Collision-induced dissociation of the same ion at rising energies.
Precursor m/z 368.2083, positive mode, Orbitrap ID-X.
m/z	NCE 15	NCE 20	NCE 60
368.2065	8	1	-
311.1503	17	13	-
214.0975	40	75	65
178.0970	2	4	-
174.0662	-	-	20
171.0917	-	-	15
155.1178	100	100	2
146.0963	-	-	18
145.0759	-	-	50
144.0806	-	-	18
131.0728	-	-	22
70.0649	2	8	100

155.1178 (C8H15N2O+) rules the low-energy spectrum, and 70.0649 (C4H8N+) rules the high-energy one.
{"adduct": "[M+H]+", "fragments": "311.1503 C17H19N4O2+; 214.0975 C12H12N3O+; 174.0662 C9H8N3O+; 171.0917 C11H11N2+; 155.1178 C8H15N2O+; 145.0759 C9H9N2+; 70.0649 C4H8N+", "formula": "C20H25N5O2", "smiles": "Cc1ccc(-n2nc(NC(=O)N3CCCC3C(=O)NC3CC3)cc2C)cc1"}
